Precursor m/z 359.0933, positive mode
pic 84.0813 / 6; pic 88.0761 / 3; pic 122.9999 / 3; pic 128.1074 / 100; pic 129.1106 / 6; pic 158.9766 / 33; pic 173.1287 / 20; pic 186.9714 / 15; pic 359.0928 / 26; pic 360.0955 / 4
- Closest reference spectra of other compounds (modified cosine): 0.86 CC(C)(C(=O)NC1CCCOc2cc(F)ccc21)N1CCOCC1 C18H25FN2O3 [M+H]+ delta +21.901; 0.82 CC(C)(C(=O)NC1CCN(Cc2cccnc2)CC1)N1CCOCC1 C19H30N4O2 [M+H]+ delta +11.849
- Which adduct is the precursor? [M+H]+
- Composition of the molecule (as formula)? C16H20Cl2N2O3
- Top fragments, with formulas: 186.9714 C8H5Cl2O+, 173.1287 C8H17N2O2+, 158.9766 C7H5Cl2+, 128.1074 C7H14NO+, 84.0813 C5H10N+
- Annotated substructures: amide; tertiary amine; benzene ring; morpholine; aryl chloride
- SMILES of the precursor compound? CC(C)(C(=O)NC1COc2c1ccc(Cl)c2Cl)N1CCOCC1
- Instrument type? Bruker timsTOF Pro 2
- Collision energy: 20/40/60 eV combined
- Collision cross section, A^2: 186.7
